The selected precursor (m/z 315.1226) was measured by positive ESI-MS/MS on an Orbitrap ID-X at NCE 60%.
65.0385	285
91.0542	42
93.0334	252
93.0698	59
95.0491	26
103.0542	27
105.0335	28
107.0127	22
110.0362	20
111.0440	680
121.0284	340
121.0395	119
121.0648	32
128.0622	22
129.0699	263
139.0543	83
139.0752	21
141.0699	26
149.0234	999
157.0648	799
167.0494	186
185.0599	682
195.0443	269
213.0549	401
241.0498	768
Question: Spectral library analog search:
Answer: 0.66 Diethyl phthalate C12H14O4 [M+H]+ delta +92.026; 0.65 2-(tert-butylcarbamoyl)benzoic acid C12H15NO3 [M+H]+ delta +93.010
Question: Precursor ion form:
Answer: [M+H]+
Question: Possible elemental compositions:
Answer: C18H18O5 (-0.3 ppm), C13H21F3O3S (-3.3 ppm), C19H19FOS (+4.0 ppm); 26 CHNOPSFCl formulas within 5 ppm
Question: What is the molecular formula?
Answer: C18H18O5
Question: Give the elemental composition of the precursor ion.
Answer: C18H19O5+
Question: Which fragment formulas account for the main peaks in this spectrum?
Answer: 241.0498 C14H9O4+, 213.0549 C13H9O3+, 195.0443 C13H7O2+, 149.0234 C8H5O3+, 121.0284 C7H5O2+
Question: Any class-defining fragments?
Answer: 105.0335 = benzoyl
Question: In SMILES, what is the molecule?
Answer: CCOc1ccc(C(=O)c2ccccc2C(=O)O)cc1OCC
Question: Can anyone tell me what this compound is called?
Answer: 2-(3,4-diethoxybenzoyl)benzoic Acid
